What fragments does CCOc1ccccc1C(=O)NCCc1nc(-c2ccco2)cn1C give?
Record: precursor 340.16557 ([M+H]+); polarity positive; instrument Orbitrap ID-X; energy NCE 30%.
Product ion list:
(121.06462,0.15) C8H9O+;(149.05949,0.45) C9H9O2+;(175.08647,1.00) C10H11N2O+;(322.15454,0.02) C19H20N3O2+;(340.16486,0.33) C19H22N3O3+
